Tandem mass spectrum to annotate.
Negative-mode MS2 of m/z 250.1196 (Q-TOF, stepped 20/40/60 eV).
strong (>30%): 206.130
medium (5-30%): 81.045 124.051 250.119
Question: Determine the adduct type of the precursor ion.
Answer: [M-H]-
Question: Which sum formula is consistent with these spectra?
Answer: C12H17N3O3
Question: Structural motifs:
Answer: carboxylic acid, amide, piperidine, pyrazole
Question: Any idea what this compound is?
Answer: 2-[1-(4-methyl-1H-pyrazole-3-carbonyl)piperidin-2-yl]acetic acid
Question: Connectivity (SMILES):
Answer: Cc1c[nH]nc1C(=O)N1CCCCC1CC(=O)O
